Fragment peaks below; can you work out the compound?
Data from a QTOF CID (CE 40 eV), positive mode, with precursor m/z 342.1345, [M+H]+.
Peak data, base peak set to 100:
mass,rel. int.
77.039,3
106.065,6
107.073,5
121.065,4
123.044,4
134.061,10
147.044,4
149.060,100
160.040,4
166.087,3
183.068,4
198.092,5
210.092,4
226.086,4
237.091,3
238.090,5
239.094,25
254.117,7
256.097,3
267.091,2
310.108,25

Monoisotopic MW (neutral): 341.1263
Formula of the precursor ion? C19H20NO5+
Major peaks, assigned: 310.108 C18H16NO4+; 254.117 C16H16NO2+; 160.040 C9H6NO2+; 149.060 C9H9O2+; 134.061 C8H8NO+; 123.044 C7H7O2+; 107.073 C7H9N+; 106.065 C7H8N+
The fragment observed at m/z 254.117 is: C16H16NO2+
List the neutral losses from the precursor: CH4O (methanol) to 310.108
What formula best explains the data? C19H19NO5
How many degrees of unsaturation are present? 11
Substructure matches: ester; amide; methoxy; benzene ring
Top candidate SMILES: COC(=O)c1ccc(C)c(NC(=O)Cc2ccc3c(c2)OCCO3)c1
